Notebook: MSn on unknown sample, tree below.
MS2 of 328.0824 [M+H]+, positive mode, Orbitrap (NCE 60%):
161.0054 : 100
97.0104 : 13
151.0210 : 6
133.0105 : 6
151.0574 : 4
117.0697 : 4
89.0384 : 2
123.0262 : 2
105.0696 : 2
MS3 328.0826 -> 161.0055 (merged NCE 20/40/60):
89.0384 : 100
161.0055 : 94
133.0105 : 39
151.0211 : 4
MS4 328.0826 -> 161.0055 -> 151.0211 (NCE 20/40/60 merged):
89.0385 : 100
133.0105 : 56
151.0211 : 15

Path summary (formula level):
C18H18NOS2+ -(C9H13NS)-> C9H5OS+
Q: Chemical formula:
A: C18H17NOS2
Q: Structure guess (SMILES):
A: O=C(c1cc2ccccc2s1)N1CCC(c2ccsc2)CC1
